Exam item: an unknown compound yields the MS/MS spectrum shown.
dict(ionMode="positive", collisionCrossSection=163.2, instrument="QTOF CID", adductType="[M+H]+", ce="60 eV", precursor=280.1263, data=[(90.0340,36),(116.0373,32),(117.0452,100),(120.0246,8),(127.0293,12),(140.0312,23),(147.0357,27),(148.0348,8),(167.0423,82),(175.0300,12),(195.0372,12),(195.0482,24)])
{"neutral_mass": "279.1183", "precursor_ion": "C14H16F2N3O+", "fragments": "167.0423 C8H5F2N2+, 117.0452 C7H5N2+, 116.0373 C7H4N2+", "formula": "C14H15F2N3O", "rdbe": "8", "groups": "amide; benzene ring; imidazole", "smiles": "c1(C(F)F)nc2cc(C(=O)N3CCC3CC)ccc2[nH]1"}
